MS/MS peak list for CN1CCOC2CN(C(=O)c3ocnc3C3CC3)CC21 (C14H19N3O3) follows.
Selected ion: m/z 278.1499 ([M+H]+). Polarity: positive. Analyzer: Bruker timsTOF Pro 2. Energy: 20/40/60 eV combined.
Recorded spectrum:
strong (>30%): 108.0448 [C6H6NO+] 136.0399 [C7H6NO2+] 203.0821 [C11H11N2O2+] 278.1507 [C14H20N3O3+]
medium (5-30%): 76.0761 [C3H10NO+] 80.0499 [C5H6N+] 81.0339 [C5H5O+] 112.0761 [C6H10NO+] 126.0918 [C7H12NO+] 169.0977 [C8H13N2O2+] 174.0429 [C9H6N2O2+]
weak (<5%): 109.0290 [C6H5O2+]
